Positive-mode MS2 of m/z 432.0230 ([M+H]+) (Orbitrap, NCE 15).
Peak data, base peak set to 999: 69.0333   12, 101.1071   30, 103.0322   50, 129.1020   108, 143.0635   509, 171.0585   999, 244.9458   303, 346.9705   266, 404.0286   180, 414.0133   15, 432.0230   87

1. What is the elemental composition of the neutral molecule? C15H18IN3O2S
2. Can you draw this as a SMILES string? CCC1C(=O)NCCN1C(=S)NC(=O)c1ccc(C)c(I)c1
3. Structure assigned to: N-(2-ethyl-3-oxopiperazine-1-carbonothioyl)-3-iodo-4-methylbenzamide
